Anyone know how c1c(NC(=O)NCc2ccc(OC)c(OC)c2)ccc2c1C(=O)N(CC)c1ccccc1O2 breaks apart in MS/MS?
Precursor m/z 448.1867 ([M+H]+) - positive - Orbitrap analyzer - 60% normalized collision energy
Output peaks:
strong (>30%): 151.0752 [C9H11O2+]
medium (5-30%): 107.0490 [C7H7O+] 281.0920 [C16H13N2O3+]
weak (<5%): 91.0541 [C7H7+] 108.0568 [C7H8O+] 136.0517 [C8H8O2+]
